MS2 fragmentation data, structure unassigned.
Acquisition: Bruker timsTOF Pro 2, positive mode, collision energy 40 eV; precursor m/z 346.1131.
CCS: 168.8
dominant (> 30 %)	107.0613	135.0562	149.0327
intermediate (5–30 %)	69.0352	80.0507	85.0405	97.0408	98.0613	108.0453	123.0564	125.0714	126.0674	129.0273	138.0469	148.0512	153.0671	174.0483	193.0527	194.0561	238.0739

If [M+H]+ is correct, the neutral compound is 346.1131 - 1.0073 = 345.1058 Da.
formula_candidates=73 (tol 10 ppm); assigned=C13H14F3N5O3; error=+2.8 ppm; rdbe=8
Assigned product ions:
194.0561 C8H8N3O3+, loss of C5H7F3N2
149.0327 C5H4F3N2+, loss of C8H11N3O3
125.0714 C6H9N2O+, loss of C7H6F3N3O2
98.0613 C5H8NO+, loss of C8H7F3N4O2
85.0405 C3H5N2O+, loss of C10H10F3N3O2
69.0352 C4H5O+, loss of C9H10F3N5O2
Substructure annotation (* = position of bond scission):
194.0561 *C(=O)NC1COCC1Oc1cn[nH]c1
149.0327 *Cn1ccc(C(F)(F)F)n1
85.0405 *Oc1cn[nH]c1
69.0352 *C1COCC1*
Record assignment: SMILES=O=C(Cn1ccc(C(F)(F)F)n1)NC1COCC1Oc1cn[nH]c1; formula=C13H14F3N5O3
